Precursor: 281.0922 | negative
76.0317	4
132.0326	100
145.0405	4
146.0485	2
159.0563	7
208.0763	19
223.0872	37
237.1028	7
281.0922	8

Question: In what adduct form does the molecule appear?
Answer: [M-H]-
Question: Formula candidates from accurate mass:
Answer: C11H14F4N2O2 (+1.2 ppm), C16H14N2O3 (-3.4 ppm), C7H16FN6O3P (-3.8 ppm), C8H16ClFN6O2 (-4.4 ppm); 17 CHNOPSFCl formulas within 5 ppm
Question: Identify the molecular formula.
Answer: C16H14N2O3
Question: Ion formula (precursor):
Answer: C16H13N2O3-
Question: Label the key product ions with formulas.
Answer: 223.0872 C14H11N2O-, 208.0763 C14H10NO-, 132.0326 C7H4N2O-
Question: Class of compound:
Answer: Organoheterocyclic compounds > Benzopyrazoles > Indazoles
Question: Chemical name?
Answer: bendazac
Question: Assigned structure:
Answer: O=C(O)COc1nn(Cc2ccccc2)c2ccccc12
Question: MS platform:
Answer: Orbitrap ID-X, MSn scans merged into one pseudo-MS2
Question: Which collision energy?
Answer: NCE 15/20/40/60 merged
